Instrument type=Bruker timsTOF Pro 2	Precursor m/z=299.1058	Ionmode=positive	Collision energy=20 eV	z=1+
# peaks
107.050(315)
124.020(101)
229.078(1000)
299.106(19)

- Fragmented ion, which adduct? [M+H]+
- What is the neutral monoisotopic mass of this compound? 298.0978
- Formula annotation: C14H11FN6O
- Any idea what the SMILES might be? C(c1ccc(NC(=O)c2ccncc2F)cc1)c1nnn[nH]1
